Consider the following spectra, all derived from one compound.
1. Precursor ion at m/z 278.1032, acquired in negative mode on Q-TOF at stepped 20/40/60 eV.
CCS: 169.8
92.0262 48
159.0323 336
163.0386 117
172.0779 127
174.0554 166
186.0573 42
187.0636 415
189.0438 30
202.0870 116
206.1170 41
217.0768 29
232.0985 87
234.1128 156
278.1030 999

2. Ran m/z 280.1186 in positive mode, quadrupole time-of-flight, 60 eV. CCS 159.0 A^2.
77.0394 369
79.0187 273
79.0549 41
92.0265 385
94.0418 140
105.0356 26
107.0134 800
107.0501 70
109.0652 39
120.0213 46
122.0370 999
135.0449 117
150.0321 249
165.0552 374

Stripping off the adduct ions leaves 279.1105 from 278.1032 as [M-H]-; 279.1113 from 280.1186 as [M+H]+.
{"formula": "C14H17NO5", "fragments": "from the [M+H]+ precursor, 165.0552 C9H9O3+, 122.0370 C7H6O2+, 107.0134 C6H3O2+, 92.0265 C6H4O+, 77.0394 C6H5+", "smiles": "COc1ccc(C(=O)N2CCCC2C(=O)O)c(OC)c1"}
